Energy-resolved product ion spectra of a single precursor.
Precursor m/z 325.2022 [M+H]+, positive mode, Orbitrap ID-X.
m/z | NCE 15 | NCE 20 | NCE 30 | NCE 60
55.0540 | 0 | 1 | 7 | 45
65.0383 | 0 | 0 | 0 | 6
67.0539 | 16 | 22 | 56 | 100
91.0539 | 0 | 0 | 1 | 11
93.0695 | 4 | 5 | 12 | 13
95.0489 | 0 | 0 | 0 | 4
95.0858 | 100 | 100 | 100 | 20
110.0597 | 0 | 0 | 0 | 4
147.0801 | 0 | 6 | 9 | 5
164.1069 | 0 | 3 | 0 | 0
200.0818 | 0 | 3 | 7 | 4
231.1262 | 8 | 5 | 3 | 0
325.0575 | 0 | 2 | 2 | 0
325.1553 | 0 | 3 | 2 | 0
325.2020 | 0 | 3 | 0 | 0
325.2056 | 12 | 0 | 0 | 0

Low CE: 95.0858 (C7H11+) most intense. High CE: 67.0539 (C5H7+) most intense.
Question: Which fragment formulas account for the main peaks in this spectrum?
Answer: 95.0858 C7H11+, 93.0695 C7H9+, 91.0539 C7H7+, 67.0539 C5H7+, 55.0540 C4H7+
Question: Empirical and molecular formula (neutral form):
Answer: C19H24N4O
Question: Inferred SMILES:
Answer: Cc1cn(-c2ccccc2)nc1NC(=O)N(C)C(C1CC1)C1CC1
